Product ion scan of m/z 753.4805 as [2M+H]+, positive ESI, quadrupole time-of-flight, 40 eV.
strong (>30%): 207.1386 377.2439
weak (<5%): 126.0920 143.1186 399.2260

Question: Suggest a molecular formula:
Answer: C21H32N2O4
Question: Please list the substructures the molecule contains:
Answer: amide; lactam; benzene ring
Question: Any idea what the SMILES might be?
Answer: O(CC)c1ccc(C(C)(C)C(=O)NC2CCC(=O)NC2(C)C)cc1OCC
